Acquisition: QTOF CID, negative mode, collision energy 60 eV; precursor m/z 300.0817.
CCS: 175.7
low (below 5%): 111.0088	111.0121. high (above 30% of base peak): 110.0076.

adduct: [M-H]-
formula: C15H15N3O2S
rdbe: 10
smiles: NC(=O)c1ccc(NC(=O)CCSc2ccccn2)cc1
